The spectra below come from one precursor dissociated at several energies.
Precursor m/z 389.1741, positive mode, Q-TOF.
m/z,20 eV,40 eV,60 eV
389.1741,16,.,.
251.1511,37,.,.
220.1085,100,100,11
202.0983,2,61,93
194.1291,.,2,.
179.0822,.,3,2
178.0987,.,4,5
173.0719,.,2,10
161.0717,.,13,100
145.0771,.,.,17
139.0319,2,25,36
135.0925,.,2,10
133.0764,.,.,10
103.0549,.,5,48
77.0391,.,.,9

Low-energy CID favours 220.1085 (C11H14N3O2+), whereas high-energy CID favours 161.0717 (C9H9N2O+).
What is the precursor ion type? [M+H]+
Best-fit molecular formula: C20H25ClN4O2
Suggested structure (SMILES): CC(=O)NCC1CCn2ncc(C(=O)N(C)C(C)c3cccc(Cl)c3)c2C1
